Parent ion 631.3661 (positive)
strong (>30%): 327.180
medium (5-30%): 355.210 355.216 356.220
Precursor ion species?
[2M+Na]+
Mass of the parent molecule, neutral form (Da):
304.1899
What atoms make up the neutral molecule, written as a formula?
C16H24N4O2
Assign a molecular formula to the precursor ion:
C32H48N8NaO4+
Instrument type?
Bruker timsTOF Pro 2
Which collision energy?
20 eV
